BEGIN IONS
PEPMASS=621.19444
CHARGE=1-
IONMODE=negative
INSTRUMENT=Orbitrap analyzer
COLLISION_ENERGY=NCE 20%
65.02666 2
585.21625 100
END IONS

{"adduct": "[M+Cl]-", "formula": "C32H34N4O5S", "fragments": "585.21625 C32H33N4O5S-", "smiles": "COc1ccc(-c2cccc(C(=O)N(C)C)c2)cc1S(=O)(=O)Nc1cccc(NCCNC(=O)c2cccc(C)c2)c1", "name": "Orexin 2 Receptor Agonist"}
